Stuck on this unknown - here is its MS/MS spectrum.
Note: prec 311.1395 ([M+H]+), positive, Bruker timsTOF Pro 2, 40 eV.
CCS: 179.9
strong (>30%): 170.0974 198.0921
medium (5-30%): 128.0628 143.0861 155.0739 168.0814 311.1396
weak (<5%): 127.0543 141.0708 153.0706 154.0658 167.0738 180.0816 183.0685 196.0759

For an [M+H]+ ion, the uncharged species has mass 311.1395 - 1.0073 = 310.1322 Da.
Candidate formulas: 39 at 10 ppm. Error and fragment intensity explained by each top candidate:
C18H18N2O3 +1.6 ppm, 100%
C8H16F2N8O3 +2.8 ppm, 98%
C12H19N6O2P +4.9 ppm, 100%
C11H15FN8O2 +6.5 ppm, 100%
Tied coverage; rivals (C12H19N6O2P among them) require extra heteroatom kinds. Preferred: C18H18N2O3, +1.6 ppm, RDBE 11.
My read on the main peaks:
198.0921 C13H12NO+, loss of C5H7NO2
196.0759 C13H10NO+, loss of C5H9NO2
170.0974 C12H12N+, loss of C6H7NO3
168.0814 C12H10N+, loss of C6H9NO3
155.0739 C11H9N+, loss of C7H10NO3
Suggested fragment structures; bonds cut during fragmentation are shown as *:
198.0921 *C(=O)c1cncc(-c2ccc(C)cc2)c1
196.0759 *C(=O)c1cncc(-c2ccc(C)cc2)c1
170.0974 *c1cncc(-c2ccc(C)cc2)c1
168.0814 *c1cncc(-c2ccc(C)cc2)c1
Final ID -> Cc1ccc(-c2cncc(C(=O)N3CCC(C(=O)O)C3)c2)cc1 | C18H18N2O3
